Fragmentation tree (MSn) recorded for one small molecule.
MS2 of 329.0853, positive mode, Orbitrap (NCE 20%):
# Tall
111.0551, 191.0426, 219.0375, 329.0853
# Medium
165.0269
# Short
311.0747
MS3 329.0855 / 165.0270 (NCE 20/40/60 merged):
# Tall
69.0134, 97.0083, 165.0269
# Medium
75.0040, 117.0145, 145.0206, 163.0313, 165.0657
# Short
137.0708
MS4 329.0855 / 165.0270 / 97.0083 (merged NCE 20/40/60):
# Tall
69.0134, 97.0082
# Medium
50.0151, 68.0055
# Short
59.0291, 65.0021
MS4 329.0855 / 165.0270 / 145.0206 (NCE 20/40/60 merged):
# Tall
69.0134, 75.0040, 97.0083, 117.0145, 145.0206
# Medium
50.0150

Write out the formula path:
C13H12F3N4O3+, minus C8H8N2O2 gives C5H4F3N2O+, minus FH gives C5H3F2N2O+
Adduct: [M+H]+
Formula: C13H11F3N4O3
Smiles: CC(C(=O)Nc1ncccc1O)n1nc(C(F)(F)F)ccc1=O
